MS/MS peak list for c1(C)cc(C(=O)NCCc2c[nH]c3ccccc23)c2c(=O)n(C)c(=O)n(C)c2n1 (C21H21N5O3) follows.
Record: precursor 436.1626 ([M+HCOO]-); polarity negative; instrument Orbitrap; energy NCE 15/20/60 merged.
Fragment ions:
41.9981:7 (CNO-)
44.9977:13
147.0557:3
190.0614:100 (C9H8N3O2-)
204.0771:12 (C10H10N3O2-)
333.1348:27
390.1566:77 (C21H20N5O3-)
